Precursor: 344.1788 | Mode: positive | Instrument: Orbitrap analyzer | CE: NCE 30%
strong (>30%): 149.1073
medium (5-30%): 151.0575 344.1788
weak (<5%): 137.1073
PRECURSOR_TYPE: [M+H]+. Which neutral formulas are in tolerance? C9H23F2N9OS (+0.3 ppm), C19H25N3OS (-0.9 ppm), C11H27ClFN7S (-1.7 ppm); 20 CHNOPSFCl formulas within 5 ppm. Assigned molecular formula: C19H25N3OS. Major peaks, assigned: 151.0575 C9H11S+, 149.1073 C9H13N2+. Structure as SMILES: Cn1nc(CNC(=O)C2(c3cccs3)CCCC2)c2c1CCCC2.
